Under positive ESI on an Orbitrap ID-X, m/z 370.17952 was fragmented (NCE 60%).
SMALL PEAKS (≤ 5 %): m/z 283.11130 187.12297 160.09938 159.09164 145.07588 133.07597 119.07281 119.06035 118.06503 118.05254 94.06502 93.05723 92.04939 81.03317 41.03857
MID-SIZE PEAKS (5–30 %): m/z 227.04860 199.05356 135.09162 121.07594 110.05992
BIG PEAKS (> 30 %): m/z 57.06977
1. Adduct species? [M+H]+
2. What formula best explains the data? C17H27N3O4S
3. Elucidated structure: O=S(=O)(CCN(Cc1ccccn1)C(=O)C(C)(C)C)N1CCOCC1
